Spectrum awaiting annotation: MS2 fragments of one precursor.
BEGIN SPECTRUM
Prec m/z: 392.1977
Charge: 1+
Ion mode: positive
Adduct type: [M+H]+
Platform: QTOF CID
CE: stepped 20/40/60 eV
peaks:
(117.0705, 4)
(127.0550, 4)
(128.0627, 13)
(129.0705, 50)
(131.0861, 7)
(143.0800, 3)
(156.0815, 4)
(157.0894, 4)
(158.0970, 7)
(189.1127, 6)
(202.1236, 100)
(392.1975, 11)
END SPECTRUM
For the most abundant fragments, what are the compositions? 202.1236 C13H16NO+, 158.0970 C11H12N+, 131.0861 C10H11+, 129.0705 C10H9+, 128.0627 C10H8+. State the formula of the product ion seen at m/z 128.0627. C10H8+. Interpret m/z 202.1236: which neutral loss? C10H10N2O2. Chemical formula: C23H25N3O3. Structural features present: tertiary amine, benzene ring, morpholine. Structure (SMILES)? CCOc1ccc(-c2noc(CN3CCOC4(CCc5ccccc54)C3)n2)cc1.
